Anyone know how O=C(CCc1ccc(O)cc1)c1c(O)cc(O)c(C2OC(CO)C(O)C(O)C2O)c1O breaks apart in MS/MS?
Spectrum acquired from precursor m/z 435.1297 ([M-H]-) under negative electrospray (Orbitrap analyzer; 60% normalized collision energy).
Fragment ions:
strong (>30%): 167.035 [C8H7O4-] 125.025 [C6H5O3-] 123.046 [C7H7O2-] 137.061 [C8H9O2-]
medium (5-30%): 179.035 [C9H7O4-] 209.046 [C10H9O5-] 165.056 [C9H9O3-] 81.035 [C5H5O-] 95.050 [C6H7O-] 119.051 [C8H7O-] 93.035 [C6H5O-] 189.056 [C11H9O3-] 97.030 [C5H5O2-] 99.045 [C5H7O2-] 139.040 [C7H7O3-] 315.088 [C17H15O6-] 181.051 [C9H9O4-] 137.025 [C7H5O3-] 221.046 [C11H9O5-] 83.014 [C4H3O2-]
